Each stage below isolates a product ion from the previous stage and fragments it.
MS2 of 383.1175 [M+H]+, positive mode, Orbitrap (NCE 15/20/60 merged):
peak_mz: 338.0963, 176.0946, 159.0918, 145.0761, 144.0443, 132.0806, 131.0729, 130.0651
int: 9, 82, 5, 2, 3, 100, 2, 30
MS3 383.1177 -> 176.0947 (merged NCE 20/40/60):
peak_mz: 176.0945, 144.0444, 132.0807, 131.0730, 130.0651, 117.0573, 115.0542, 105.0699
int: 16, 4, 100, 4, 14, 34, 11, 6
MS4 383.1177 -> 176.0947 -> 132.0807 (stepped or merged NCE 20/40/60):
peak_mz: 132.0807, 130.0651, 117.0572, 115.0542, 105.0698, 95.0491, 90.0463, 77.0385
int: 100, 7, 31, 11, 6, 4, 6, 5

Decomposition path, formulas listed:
C19H19N4O3S+ -(C9H7N2O2S)-> C10H12N2O+ -(CH2NO)-> C9H10N+
What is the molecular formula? C19H18N4O3S. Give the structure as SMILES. NC(=O)C1CCN(S(=O)(=O)c2cnn(-c3ccccc3)c2)c2ccccc21.
